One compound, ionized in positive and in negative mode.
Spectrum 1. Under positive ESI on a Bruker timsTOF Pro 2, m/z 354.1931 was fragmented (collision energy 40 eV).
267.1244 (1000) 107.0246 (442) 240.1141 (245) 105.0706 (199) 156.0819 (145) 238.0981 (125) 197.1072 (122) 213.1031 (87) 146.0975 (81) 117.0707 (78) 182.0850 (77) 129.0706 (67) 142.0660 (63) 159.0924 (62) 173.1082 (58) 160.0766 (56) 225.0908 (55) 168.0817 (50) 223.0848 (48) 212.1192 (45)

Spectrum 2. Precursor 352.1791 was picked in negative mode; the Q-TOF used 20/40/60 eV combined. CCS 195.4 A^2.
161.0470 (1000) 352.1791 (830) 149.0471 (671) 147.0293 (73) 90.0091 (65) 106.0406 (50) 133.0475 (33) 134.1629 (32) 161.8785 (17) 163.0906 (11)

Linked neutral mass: 353.1858 from 354.1931 as [M+H]+, 353.1864 from 352.1791 as [M-H]-
{"formula": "C19H23N5O2", "fragments": "from the [M+H]+ precursor, 267.1244 C15H15N4O+, 238.0981 C14H12N3O+, 156.0819 C11H10N+, 146.0975 C10H12N+, 105.0706 C8H9+", "smiles": "Cc1cccc(C(CNc2ncnc3onc(C)c23)N2CCOCC2)c1"}
